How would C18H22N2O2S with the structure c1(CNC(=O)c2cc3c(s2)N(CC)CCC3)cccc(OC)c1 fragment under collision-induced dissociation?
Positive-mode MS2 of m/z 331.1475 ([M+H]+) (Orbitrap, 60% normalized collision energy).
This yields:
91.054:0.12
121.065:0.42
122.096:0.09
138.037:0.09
140.053:0.21
152.053:0.22
153.056:0.09
166.069:1.00
167.075:0.08
168.084:0.24
194.063:0.86
195.059:0.58
